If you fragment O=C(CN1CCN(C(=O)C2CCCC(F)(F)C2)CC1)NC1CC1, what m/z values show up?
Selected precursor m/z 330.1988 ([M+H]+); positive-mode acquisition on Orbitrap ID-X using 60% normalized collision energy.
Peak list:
56.0496/12, 58.0653/9, 70.0653/18, 79.0544/21, 86.0966/7, 99.0607/91, 99.0920/100, 170.0987/5
